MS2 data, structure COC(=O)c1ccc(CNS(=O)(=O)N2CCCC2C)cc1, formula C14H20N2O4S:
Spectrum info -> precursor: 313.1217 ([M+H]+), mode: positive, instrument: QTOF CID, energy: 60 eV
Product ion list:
strong (>30%): 121.0655 [C8H9O+]
medium (5-30%): 77.0393 [C6H5+] 78.0468 [C6H6+] 90.0470 [C7H6+] 91.0546 [C7H7+] 118.0423 [C8H6O+] 149.0606 [C9H9O2+]
weak (<5%): 89.0390 [C7H5+] 105.0342 [C7H5O+] 106.0418 [C7H6O+]
